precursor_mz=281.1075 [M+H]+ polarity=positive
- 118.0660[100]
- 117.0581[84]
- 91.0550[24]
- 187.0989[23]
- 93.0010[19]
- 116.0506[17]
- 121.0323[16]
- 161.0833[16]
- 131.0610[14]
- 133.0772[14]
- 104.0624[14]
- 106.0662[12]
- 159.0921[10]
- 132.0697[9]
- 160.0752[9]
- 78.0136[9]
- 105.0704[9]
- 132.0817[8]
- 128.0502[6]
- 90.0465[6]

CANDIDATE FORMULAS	C12H16N4O2S (+3.0 ppm), C17H13FN2O (-3.5 ppm), C10H18FN2O4P (+5.0 ppm); 31 CHNOPSFCl formulas within 10 ppm
FORMULA	C12H16N4O2S
FRAGMENTS	187.0989 C10H11N4+, 161.0833 C8H9N4+, 121.0323 C4H9O2S+, 93.0010 C2H5O2S+, 91.0550 C7H7+
RDBE	7
SMILES	CCS(=O)(=O)CCn1nnc(-c2ccccc2C)n1
INSTRUMENT	Bruker timsTOF Pro 2
COLLISION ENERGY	40 eV
CCS	161.7
